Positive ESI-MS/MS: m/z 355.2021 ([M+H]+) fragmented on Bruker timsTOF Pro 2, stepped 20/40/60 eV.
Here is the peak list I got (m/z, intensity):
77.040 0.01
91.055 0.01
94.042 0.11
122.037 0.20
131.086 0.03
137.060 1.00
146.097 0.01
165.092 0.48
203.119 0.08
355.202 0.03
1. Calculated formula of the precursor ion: C21H27N2O3+
2. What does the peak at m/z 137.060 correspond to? C8H9O2+
3. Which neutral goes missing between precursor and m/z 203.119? C9H12O2
4. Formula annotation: C21H26N2O3
5. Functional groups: methoxy, urea, benzene ring
6. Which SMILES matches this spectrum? c1ccc2c(c1)CC(NC(=O)NCc1ccc(OCC)c(OC)c1)C2C
